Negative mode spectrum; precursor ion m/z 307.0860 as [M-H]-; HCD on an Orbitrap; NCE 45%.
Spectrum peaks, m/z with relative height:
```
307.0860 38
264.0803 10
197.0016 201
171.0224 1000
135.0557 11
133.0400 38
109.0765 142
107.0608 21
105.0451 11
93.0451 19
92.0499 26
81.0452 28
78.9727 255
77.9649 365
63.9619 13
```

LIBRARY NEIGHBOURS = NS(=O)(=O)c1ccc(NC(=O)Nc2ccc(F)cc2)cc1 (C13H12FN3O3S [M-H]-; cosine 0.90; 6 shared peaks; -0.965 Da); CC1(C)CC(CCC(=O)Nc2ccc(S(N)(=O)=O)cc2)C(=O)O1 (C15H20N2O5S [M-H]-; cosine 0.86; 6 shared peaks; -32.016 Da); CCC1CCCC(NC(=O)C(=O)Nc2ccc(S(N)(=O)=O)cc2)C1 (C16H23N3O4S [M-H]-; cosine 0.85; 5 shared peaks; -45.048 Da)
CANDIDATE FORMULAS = C8H17ClN8OS (-0.6 ppm), C12H20O7S (+1.0 ppm), C13H19ClF2N2S (+2.3 ppm), C13H16N4O3S (-3.4 ppm), C14H22Cl2O3 (-4.3 ppm); 28 CHNOPSFCl formulas within 5 ppm
FORMULA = C13H16N4O3S
NAME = 1-ethyl-5-methyl-N-(4-sulfamoylphenyl)-1H-pyrazole-4-carboxamide
SMILES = CCn1ncc(C(=O)Nc2ccc(S(N)(=O)=O)cc2)c1C
